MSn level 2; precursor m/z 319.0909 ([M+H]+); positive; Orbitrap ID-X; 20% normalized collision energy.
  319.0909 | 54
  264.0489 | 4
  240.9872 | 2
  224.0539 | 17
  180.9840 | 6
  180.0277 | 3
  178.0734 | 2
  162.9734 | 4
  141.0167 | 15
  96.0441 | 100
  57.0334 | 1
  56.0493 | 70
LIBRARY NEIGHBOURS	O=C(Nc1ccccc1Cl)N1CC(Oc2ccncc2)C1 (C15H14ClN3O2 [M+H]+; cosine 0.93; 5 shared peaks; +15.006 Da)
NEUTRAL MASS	318.0838
CANDIDATE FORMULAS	C16H15FN2O2S (-0.6 ppm), C9H18ClF2N4O2P (+3.9 ppm), C12H24Cl2O3S (+4.1 ppm), C18H16ClFO2 (+4.2 ppm); 37 CHNOPSFCl formulas within 5 ppm
FORMULA	C16H15FN2O2S
FRAGMENTS	224.0539 C11H11FNOS+; 180.0277 C9H7FNS+; 141.0167 C7H6FS+; 96.0441 C5H6NO+; 56.0493 C3H6N+
GROUPS	amide, thioether, benzene ring, pyridine, aryl fluoride
SMILES	O=C(CSc1ccc(F)cc1)N1CC(Oc2ccncc2)C1
